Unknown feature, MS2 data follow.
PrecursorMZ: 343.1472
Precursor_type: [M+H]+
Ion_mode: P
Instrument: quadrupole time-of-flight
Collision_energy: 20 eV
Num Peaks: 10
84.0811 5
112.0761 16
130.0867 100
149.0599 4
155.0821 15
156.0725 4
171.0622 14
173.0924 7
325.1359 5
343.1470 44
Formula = C16H20F2N2O4
Groups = carboxylic acid; urea; benzene ring; piperidine
Smiles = CC(NC(=O)N1CCCC(C(=O)O)C1)c1cccc(OC(F)F)c1
